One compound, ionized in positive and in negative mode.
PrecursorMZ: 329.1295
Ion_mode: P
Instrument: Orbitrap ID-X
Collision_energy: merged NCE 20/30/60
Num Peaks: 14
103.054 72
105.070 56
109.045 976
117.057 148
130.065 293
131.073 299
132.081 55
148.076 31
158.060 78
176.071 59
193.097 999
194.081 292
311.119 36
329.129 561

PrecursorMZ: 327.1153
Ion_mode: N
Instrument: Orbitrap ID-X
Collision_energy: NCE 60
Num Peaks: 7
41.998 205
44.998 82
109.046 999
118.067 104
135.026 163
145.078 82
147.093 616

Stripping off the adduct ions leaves 328.1222 from 329.1295 as [M+H]+, 328.1226 from 327.1153 as [M-H]-.
Molecular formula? C18H17FN2O3. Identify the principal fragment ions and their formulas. from the [M+H]+ precursor, 193.097 C10H13N2O2+; 131.073 C9H9N+; 130.065 C9H8N+; 117.057 C8H7N+; 109.045 C7H6F+. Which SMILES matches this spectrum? O=C(Cc1ccc(F)cc1)NCc1ccc(C(=O)O)c(C2CC2)n1.
